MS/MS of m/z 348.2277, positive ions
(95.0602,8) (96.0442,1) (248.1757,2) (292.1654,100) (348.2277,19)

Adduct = [M+H]+
Neutral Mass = 347.2209
Candidate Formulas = C9H27F2N9O3 (-0.2 ppm), C19H29N3O3 (-1.3 ppm), C12H29N9OS (-3.3 ppm); 10 CHNOPSFCl formulas within 5 ppm
Formula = C19H29N3O3
Groups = amide, carbamate, pyridine
Smiles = CC(NC(=O)OC(C)(C)C)C1CCC(C(=O)Nc2ccncc2)CC1
Instrument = Orbitrap ID-X
Collision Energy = 20% (normalized)
